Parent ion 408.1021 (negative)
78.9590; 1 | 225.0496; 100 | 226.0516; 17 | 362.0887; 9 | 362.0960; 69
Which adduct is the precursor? [M+HCOO]-. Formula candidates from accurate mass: C20H17N3O2S (-0.7 ppm), C13H17N9S2 (-2.6 ppm), C12H16ClF2N7O2 (+4.7 ppm), C19H22ClNO2S (-5.7 ppm), C17H18ClF4NO (+7.1 ppm); 106 CHNOPSFCl formulas within 10 ppm. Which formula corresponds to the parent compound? C20H17N3O2S. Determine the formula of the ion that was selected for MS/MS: C21H18N3O4S-. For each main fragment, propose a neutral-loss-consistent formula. 362.0960 C20H16N3O2S-; 225.0496 C13H9N2S-. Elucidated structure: O=C(NCCc1ccco1)c1cn(-c2ccccc2)nc1-c1cccs1. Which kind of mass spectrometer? Bruker timsTOF Pro 2. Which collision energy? stepped 20/40/60 eV. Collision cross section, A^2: 201.5.
